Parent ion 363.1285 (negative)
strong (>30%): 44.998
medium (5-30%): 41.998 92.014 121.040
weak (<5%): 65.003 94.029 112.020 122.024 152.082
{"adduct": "[M+HCOO]-", "formula": "C13H17F3N4O2", "fragments": "121.040 C6H5N2O-; 92.014 C5H2NO-; 41.998 CNO-", "diagnostic_ions": "41.998 = cyanate", "smiles": "CC(C(=O)N1CC(C(N)=O)C(C(F)(F)F)C1)c1cnn(C)c1", "instrument": "Orbitrap ID-X", "collision_energy": "NCE 60%"}
